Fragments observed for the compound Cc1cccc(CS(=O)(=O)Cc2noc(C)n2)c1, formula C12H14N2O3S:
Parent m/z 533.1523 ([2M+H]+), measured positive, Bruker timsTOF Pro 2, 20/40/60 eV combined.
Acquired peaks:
72.044 (3), 103.054 (2, C8H7+), 105.070 (100, C8H9+), 132.081 (2), 161.108 (17), 203.117 (9)
